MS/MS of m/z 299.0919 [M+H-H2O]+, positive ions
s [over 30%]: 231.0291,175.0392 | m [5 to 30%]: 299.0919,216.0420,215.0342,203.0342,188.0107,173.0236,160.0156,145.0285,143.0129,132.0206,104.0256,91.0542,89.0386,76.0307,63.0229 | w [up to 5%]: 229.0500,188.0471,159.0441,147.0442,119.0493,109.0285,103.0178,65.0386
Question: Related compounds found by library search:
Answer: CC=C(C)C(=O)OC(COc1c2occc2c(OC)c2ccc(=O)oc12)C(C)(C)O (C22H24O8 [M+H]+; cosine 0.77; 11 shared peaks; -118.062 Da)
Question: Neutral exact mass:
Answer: 316.0947
Question: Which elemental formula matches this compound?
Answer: C17H16O6
Question: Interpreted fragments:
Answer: 231.0291 C12H7O5+; 216.0420 C12H8O4+; 215.0342 C12H7O4+; 203.0342 C11H7O4+; 188.0107 C10H4O4+; 175.0392 C10H7O3+; 173.0236 C10H5O3+; 63.0229 C5H3+
Question: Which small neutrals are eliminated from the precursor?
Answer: C5H8 (isoprene (C5H8)) to 231.0291
Question: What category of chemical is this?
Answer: Coumarins and derivatives / Furanocoumarins
Question: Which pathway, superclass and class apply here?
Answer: Shikimates and Phenylpropanoids / Coumarins
Question: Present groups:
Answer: alcohol, methoxy, benzene ring, furan
Question: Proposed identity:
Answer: Apaensin
Question: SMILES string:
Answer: o1ccc2c(OCC(O)C(=C)C)c3ccc(=O)oc3c(OC)c12
Question: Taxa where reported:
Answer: Angelica dahurica
Question: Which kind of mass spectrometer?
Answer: Orbitrap ID-X, MSn scans merged into one pseudo-MS2
Question: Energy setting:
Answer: merged NCE 20/30/40/60
